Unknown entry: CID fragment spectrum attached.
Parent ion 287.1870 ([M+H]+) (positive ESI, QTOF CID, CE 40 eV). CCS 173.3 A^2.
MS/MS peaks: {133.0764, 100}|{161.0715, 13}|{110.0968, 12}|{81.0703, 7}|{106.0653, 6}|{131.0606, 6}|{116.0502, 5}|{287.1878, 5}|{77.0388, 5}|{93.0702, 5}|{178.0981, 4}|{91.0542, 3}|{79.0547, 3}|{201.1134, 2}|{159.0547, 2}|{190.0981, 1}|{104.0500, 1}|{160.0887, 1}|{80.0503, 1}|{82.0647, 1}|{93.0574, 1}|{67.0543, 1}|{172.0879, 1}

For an [M+H]+ ion, the uncharged species has mass 287.1870 - 1.0073 = 286.1797 Da.
How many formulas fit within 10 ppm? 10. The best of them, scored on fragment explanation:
C16H22N4O +1.3 ppm, 97%
C13H23FN4O2 -2.7 ppm, 24%
C14H27N2O2P -4.5 ppm, 27%
C15H27ClN2O -5.1 ppm, 16%
C9H19FN10 +6.7 ppm, 81%
best_formula=C16H22N4O ppm_error=+1.3 rdbe=8
Key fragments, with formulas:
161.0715 C9H9N2O+, loss of C7H14N2
133.0764 C8H9N2+, loss of C8H14N2O
110.0968 C7H12N+, loss of C9H11N3O
106.0653 C7H8N+, loss of C9H15N3O
81.0703 C6H9+, loss of C10H14N4O
Putative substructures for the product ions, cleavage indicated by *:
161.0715 *C(=O)c1ccc2c(n1)CNCC2
133.0764 *c1ccc2c(n1)CNCC2
106.0653 *C1CN(*)CC12CCC2
All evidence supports C16H22N4O with the connectivity NC1CN(C(=O)c2ccc3c(n2)CNCC3)CC12CCC2.
